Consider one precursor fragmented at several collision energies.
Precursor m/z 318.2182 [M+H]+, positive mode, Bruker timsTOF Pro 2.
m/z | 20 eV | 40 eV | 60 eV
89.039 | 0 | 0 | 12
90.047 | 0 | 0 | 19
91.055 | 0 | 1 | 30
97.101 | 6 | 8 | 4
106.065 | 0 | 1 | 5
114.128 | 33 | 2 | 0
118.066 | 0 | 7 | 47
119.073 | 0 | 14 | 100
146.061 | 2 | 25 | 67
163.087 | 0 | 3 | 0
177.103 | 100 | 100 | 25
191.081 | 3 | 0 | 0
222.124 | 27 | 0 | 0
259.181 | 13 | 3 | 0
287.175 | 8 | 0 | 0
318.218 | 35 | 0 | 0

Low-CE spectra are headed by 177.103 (C10H13N2O+); high-CE spectra are headed by 119.073 (C8H9N+).
FRAGMENTS	259.181 C16H23N2O+; 222.124 C11H16N3O2+; 177.103 C10H13N2O+; 146.061 C9H8NO+; 119.073 C8H9N+; 118.066 C8H8N+; 114.128 C7H16N+; 91.055 C7H7+
FORMULA	C18H27N3O2
SMILES	CNC(=O)Cc1ccc(NCC(=O)NC2CCCCC2C)cc1
NAME	2-({4-[(methylcarbamoyl)methyl]phenyl}amino)-N-(2-methylcyclohexyl)acetamide
